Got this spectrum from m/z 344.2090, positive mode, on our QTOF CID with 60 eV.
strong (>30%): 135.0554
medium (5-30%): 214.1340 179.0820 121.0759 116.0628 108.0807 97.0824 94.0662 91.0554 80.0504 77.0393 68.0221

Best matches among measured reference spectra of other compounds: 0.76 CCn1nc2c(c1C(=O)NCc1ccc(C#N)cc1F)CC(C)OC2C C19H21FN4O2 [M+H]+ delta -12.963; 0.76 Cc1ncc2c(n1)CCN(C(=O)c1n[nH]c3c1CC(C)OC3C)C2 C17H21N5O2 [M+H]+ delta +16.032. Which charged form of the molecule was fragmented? [M+H]+. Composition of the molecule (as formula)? C18H25N5O2. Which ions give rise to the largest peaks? 179.0820 C9H11N2O2+, 135.0554 C7H7N2O+, 121.0759 C7H9N2+. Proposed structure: CC1Cc2c(C(=O)N(C)Cc3cnc(C(C)C)nc3)n[nH]c2C(C)O1.
